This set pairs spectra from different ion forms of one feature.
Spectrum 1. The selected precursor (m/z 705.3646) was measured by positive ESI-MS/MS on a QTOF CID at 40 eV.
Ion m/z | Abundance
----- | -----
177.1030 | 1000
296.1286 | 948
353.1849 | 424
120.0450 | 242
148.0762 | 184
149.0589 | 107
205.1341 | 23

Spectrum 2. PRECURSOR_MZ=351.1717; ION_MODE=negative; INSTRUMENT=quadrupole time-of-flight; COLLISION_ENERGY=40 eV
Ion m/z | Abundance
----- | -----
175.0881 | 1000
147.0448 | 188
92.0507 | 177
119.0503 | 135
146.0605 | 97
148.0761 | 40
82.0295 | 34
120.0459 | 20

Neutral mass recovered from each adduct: 352.1787 from 705.3646 as [2M+H]+, 352.1790 from 351.1717 as [M-H]-.
{"formula": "C21H24N2O3", "fragments": "from the [M-H]- precursor, 175.0881 C10H11N2O-, 147.0448 C9H7O2-, 146.0605 C9H8NO-, 119.0503 C8H7O-, 92.0507 C6H6N-", "name": "N-cyclopropyl-3-[3-(2-ethoxyphenyl)propanamido]benzamide", "smiles": "CCOc1ccccc1CCC(=O)Nc1cccc(C(=O)NC2CC2)c1"}
